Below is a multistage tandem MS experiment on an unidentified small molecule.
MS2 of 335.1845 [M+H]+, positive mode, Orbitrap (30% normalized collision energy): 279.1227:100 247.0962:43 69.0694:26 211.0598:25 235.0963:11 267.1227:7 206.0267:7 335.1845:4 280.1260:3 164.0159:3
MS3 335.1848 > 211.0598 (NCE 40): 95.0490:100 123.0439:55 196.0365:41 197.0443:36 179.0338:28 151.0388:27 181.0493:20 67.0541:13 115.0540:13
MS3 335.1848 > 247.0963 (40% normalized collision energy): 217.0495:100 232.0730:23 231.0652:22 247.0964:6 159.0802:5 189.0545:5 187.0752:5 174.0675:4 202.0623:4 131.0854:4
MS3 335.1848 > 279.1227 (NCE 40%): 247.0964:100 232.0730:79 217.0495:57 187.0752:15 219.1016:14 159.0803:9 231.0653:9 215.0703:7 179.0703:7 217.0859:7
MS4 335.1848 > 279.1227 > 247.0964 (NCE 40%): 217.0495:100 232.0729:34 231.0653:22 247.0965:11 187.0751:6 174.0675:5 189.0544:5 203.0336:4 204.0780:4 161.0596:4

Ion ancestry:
C19H27O5+ -(C9H16)-> C10H11O5+
C19H27O5+ -(C5H12O)-> C14H15O4+
C19H27O5+ -(C4H8)-> C15H19O5+ -(CH4O)-> C14H15O4+
Formula: C19H26O5
Inferred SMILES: COC(=O)c1c2c(c(OC)c3c1CCC(C)(C)O3)OC(C)(C)CC2
What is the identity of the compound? methyl 10-methoxy-2,2,8,8-tetramethyl-3,4,7,8-tetrahydro-2H,6H-pyrano[3,2-g]chromene-5-carboxylate
